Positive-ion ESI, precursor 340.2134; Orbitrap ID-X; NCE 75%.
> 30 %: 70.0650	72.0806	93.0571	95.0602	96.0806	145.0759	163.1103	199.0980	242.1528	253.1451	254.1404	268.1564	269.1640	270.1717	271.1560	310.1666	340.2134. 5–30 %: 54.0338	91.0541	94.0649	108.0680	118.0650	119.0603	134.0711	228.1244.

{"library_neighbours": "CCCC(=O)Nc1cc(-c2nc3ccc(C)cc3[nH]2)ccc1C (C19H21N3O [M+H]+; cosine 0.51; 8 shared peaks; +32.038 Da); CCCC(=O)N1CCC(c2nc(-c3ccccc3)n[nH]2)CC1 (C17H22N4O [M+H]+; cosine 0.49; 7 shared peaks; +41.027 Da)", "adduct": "[M+H]+", "formula": "C19H25N5O", "smiles": "CCCC(=O)Nc1ccc(Nc2nc(C)cc(N3CCCC3)n2)cc1"}
